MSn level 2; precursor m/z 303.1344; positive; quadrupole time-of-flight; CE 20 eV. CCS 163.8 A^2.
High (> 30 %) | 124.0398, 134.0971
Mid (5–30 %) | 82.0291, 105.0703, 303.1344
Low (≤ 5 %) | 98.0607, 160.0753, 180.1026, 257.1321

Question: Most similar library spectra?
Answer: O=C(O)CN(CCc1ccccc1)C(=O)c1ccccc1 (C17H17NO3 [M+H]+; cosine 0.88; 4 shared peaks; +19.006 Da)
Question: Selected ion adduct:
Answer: [M+H]+
Question: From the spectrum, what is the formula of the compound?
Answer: C16H18N2O4
Question: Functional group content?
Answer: carboxylic acid; amide; benzene ring
Question: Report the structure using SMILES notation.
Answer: Cc1noc(C)c1C(=O)N(CCc1ccccc1)CC(=O)O
